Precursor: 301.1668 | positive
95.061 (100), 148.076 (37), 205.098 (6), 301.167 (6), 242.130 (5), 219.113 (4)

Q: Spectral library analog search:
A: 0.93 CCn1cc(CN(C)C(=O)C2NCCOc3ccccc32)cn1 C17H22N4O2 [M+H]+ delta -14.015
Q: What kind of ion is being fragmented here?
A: [M+H]+
Q: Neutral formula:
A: C16H20N4O2
Q: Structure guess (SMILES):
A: CN(Cc1cnn(C)c1)C(=O)C1NCCOc2ccccc21
Q: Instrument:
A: Bruker timsTOF Pro 2
Q: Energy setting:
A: 20 eV
Q: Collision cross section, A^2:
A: 169.6
